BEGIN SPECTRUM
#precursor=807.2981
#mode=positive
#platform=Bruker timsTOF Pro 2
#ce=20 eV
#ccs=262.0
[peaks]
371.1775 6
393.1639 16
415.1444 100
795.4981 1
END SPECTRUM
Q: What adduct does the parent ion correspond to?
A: [2M+Na]+
Q: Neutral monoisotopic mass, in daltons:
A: 392.1548
Q: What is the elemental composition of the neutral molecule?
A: C20H22F2N2O4
